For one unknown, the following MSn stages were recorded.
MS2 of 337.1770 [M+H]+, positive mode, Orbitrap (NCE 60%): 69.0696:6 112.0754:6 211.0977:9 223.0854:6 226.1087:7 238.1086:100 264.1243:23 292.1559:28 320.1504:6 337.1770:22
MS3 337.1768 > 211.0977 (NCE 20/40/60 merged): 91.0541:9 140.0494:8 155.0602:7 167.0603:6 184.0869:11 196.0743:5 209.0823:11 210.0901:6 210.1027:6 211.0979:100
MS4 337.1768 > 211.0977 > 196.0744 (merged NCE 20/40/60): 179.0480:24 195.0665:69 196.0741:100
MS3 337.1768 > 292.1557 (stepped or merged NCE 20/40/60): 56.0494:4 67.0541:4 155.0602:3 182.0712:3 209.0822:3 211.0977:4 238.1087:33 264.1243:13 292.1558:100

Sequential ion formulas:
C18H21N6O+ -(C6H10N2O)-> C12H11N4+ -(CH3)-> C11H8N4+
C18H21N6O+ -(CH3NO)-> C17H18N5+
Molecular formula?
C18H20N6O
Q: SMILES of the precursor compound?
Cc1ccccc1-n1ncc2c(N3CCC(C(N)=O)CC3)ncnc21
What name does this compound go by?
1-[1-(2-methylphenyl)-1H-pyrazolo[3,4-d]pyrimidin-4-yl]piperidine-4-carboxamide
